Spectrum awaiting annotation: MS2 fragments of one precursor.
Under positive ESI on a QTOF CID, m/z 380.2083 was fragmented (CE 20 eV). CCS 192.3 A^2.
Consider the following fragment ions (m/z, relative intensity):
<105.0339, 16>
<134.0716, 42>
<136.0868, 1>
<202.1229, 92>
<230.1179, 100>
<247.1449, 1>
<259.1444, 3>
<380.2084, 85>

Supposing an [M+H]+ ion, M works out to 380.2083 - 1.0073 = 379.2010 Da.
Of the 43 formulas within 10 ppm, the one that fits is C21H25N5O2 (+0.5 ppm, RDBE 12).
Explaining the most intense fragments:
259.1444 C15H19N2O2+, loss of C6H7N3
230.1179 C14H16NO2+, loss of C7H10N4
202.1229 C13H16NO+, loss of C8H10N4O
134.0716 C7H8N3+, loss of C14H18N2O2
105.0339 C7H5O+, loss of C14H21N5O; benzoyl
Verdict: CC1(C(=O)N2CCc3nc(N)ncc3C2)CCCN(C(=O)c2ccccc2)C1 (formula C21H25N5O2).
